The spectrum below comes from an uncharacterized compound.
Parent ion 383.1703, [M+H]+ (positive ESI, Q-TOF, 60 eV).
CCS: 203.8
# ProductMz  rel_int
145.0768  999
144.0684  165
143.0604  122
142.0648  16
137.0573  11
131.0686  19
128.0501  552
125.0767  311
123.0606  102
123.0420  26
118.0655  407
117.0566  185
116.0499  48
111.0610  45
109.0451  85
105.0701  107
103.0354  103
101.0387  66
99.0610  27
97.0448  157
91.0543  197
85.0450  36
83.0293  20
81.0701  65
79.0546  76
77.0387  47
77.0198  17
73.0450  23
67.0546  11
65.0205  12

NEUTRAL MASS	382.1617
PRECURSOR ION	C18H22F3N4O2+
FRAGMENTS	118.0655 C8H8N+, 97.0448 C6H6F+, 91.0543 C7H7+
FORMULA	C18H21F3N4O2
SMILES	O=C(CC1CCC(C(F)(F)F)CC1)Nc1ccc(-n2cc(CO)nn2)cc1
